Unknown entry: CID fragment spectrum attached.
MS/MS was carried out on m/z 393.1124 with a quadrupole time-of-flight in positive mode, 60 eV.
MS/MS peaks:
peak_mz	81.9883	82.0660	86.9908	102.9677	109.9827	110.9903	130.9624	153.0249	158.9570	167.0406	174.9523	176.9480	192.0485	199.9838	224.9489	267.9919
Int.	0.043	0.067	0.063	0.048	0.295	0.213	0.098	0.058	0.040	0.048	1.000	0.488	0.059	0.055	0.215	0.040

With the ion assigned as [M+H]+, the free molecule has mass 393.1124 - 1.0073 = 392.1051.
Accurate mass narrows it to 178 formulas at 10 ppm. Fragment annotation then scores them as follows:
C16H20ClF3N4S +0.5 ppm, 91%
C17H26FO3PS2 +1.6 ppm, 87%
C14H22ClF4N2O2P +2.0 ppm, 93%
C12H21F4N4O2PS -2.0 ppm, 98%
C16H22F2N2O3S2 +2.9 ppm, 100%
Coverage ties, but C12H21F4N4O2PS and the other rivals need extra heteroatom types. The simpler C16H22F2N2O3S2 is right (+2.9 ppm; RDBE 6).
Major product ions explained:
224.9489 C6H3F2O3S2+, loss of C10H20N2
199.9838 C7H6NO2S2+, loss of C9H17F2NO
176.9480 C5H2FO2S2+, loss of C11H21FN2O
174.9523 C5H3O3S2+, loss of C11H20F2N2
158.9570 C5H3O2S2+, loss of C11H20F2N2O
130.9624 C4H3OS2+, loss of C12H20F2N2O2
110.9903 C5H3OS+, loss of C11H20F2N2O2S
109.9827 C5H2OS+, loss of C11H21F2N2O2S
82.0660 C5H8N+, loss of C11H15F2NO3S2
Proposed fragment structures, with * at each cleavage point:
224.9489 *C(=O)c1sccc1S(=O)(=O)C(F)F
174.9523 *C(=O)c1sccc1S(*)(=O)=O
110.9903 *C(=O)c1sccc1*
109.9827 *C(=O)c1sccc1*
The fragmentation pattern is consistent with O=C(c1sccc1S(=O)(=O)C(F)F)N1CCCN(C2CCCC2)CC1, formula C16H22F2N2O3S2.
